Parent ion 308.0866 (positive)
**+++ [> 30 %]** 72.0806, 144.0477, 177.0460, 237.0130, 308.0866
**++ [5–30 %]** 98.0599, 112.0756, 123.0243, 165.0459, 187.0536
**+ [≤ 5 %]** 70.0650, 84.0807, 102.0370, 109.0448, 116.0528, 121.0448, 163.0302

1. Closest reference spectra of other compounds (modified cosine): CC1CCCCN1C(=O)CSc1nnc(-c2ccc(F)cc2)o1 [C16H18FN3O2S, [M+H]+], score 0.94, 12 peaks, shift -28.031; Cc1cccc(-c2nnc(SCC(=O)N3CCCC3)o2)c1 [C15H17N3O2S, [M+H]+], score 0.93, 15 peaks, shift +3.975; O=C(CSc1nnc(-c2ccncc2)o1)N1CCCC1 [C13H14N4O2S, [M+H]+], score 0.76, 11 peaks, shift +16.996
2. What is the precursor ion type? [M+H]+
3. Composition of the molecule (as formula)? C14H14FN3O2S
4. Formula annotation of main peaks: 237.0130 C10H6FN2O2S+; 165.0459 C8H6FN2O+; 144.0477 C6H10NOS+; 116.0528 C5H10NS+; 112.0756 C6H10NO+; 102.0370 C4H8NS+; 98.0599 C5H8NO+; 72.0806 C4H10N+
5. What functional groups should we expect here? amide; thioether; benzene ring; pyrrolidine; aryl fluoride
6. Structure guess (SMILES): O=C(CSc1nnc(-c2ccccc2F)o1)N1CCCC1
7. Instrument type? Orbitrap ID-X
8. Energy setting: NCE 20
